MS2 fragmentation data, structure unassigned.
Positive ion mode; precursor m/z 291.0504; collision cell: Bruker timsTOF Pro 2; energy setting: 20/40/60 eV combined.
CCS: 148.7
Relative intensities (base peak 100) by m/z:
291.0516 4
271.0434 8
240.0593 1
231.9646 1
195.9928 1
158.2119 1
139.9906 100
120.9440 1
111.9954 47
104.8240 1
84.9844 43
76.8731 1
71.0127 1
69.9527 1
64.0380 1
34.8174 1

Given [M+H-NH3]+, one obtains M = 291.0504 + 16.0193 = 307.0697 Da.
Elemental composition C12H13ClF3N3O (-0.8 ppm, RDBE 6), picked from 56 formulas within 10 ppm.
Main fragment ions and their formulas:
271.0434 C12H10ClF2N2O+, loss of hydrogen fluoride (FH)
139.9906 C6H3ClNO+, loss of C6H8F3N
111.9954 C5H3ClN+, loss of C7H8F3NO
Substructures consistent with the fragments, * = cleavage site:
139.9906 *C(=O)c1ccncc1Cl
111.9954 *c1ccncc1Cl
Everything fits NC1CCC(C(F)(F)F)N(C(=O)c2ccncc2Cl)C1, a C12H13ClF3N3O molecule.
